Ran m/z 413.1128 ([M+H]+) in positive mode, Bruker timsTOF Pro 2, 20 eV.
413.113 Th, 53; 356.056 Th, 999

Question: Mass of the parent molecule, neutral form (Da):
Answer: 412.1051
Question: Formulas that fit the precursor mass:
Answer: C19H17ClN6O3 (+1.1 ppm), C23H22FO2PS (-1.7 ppm), C14H22F5O6P (-4.6 ppm), C16H21ClN6O3S (-7.1 ppm), C12H16N10O5S (+7.1 ppm); 244 CHNOPSFCl formulas within 10 ppm
Question: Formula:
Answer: C19H17ClN6O3
Question: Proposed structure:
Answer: Cc1c(C(=O)Nc2ccc(Cl)c(C(=O)NC3CC3)c2)cnn1-c1ccc(=O)[nH]n1
